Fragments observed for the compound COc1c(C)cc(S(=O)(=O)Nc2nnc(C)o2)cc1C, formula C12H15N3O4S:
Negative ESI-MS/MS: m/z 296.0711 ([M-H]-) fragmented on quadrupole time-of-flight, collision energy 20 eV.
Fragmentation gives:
# tall
199.0431 [C9H11O3S-]; 239.0501; 296.0720 [C12H14N3O4S-]
# medium
224.0265
# short
97.0288; 184.0201; 281.0489 [C11H11N3O4S-]
CCS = 170.5
